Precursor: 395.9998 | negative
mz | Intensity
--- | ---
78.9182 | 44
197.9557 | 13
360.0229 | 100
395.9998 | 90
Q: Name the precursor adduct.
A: [M+Cl]-
Q: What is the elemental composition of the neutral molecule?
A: C17H16BrNO3
Q: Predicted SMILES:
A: O=C(NCC1(O)CCOc2ccccc21)c1cccc(Br)c1
Q: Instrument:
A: Orbitrap ID-X
Q: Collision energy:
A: NCE 15/20/60 merged
